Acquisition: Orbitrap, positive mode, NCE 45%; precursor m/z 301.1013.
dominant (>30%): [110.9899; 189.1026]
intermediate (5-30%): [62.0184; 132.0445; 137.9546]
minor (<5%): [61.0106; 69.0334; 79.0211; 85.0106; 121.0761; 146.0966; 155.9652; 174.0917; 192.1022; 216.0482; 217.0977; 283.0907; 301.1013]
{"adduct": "[M+H]+", "candidate_formulas": "C11H11F3N6O (-2.1 ppm), C10H15F3N2O5 (+2.4 ppm), C16H16N2O2S (+2.6 ppm); 23 CHNOPSFCl formulas within 5 ppm", "formula": "C16H16N2O2S", "precursor_ion": "C16H17N2O2S+", "fragments": "283.0907 C16H15N2OS+, 217.0977 C12H13N2O2+, 216.0482 C12H10NOS+, 189.1026 C11H13N2O+, 174.0917 C11H12NO+, 132.0445 C8H6NO+, 110.9899 C5H3OS+", "neutral_losses": "H2O (water) to 283.0907", "groups": "amide; lactam; benzene ring; thiophene", "smiles": "Cc1cc(NC(=O)c2ccsc2)ccc1N1CCCC1=O"}
